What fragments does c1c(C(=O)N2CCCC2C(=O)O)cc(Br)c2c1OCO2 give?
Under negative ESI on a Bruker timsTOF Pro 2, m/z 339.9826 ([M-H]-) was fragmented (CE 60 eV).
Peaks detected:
{"mzs": [78.9188,157.0543,186.0555,209.9319],
 "intensities": [100,5,11,25],
 "ann": ["Br-","C10H7NO-","C11H8NO2-","C8H3BrO2-"]}
